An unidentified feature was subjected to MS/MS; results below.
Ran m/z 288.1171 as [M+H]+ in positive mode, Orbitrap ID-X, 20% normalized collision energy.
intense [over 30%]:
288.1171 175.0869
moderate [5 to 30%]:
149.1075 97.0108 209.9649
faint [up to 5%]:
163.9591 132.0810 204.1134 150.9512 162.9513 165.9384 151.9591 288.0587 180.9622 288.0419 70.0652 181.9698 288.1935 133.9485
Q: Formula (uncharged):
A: C15H17N3OS
Q: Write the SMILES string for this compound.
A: O=C(NCc1ccsc1)N1CCCC1c1cccnc1
